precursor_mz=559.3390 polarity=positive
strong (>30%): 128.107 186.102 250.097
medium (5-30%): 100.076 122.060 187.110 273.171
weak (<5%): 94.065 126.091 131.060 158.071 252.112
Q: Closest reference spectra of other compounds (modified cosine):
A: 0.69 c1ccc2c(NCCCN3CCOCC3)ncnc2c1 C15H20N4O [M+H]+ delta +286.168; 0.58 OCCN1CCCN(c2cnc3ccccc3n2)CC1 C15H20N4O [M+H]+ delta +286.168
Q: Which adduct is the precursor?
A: [M+H]+
Q: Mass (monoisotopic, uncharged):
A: 558.3318
Q: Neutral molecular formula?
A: C32H42N6O3
Q: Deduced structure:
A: c1(Cn2c(NCCCN3CCOCC3)nc3ccc(CNc4cc(C)ccc4CCCO)cc32)nc(C)ccc1O
Q: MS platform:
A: Orbitrap ID-X
Q: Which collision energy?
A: NCE 60%
